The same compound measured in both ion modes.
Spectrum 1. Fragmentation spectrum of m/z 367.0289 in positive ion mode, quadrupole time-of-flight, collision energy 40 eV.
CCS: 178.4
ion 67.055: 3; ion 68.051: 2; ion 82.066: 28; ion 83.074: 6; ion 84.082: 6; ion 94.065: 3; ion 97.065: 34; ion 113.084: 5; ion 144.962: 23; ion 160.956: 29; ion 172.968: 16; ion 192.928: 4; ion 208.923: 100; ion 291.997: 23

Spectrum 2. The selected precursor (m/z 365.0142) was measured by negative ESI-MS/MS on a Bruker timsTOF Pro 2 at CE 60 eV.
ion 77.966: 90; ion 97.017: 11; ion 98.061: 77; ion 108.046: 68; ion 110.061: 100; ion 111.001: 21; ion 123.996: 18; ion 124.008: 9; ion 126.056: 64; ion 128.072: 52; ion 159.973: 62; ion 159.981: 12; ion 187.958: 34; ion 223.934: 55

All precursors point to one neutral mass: 366.0216 from 367.0289 as [M+H]+; 366.0215 from 365.0142 as [M-H]-.
What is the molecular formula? C13H16Cl2N2O4S
Peak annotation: from the [M+H]+ precursor, 291.997 C11H12Cl2NO2S+; 208.923 C6H3Cl2O2S+; 97.065 C6H9O+; 83.074 C5H9N+; 82.066 C5H8N+
Output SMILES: NC(=O)C1(CNS(=O)(=O)c2ccc(Cl)cc2Cl)CCOCC1
